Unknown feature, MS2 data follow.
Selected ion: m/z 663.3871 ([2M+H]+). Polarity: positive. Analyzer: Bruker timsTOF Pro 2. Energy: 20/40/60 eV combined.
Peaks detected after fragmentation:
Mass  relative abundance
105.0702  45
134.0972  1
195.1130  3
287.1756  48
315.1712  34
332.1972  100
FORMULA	C18H25N3O3
SMILES	Cc1ccc(CN2CC(C(=O)NC(C(N)=O)C(C)C)CC2=O)cc1
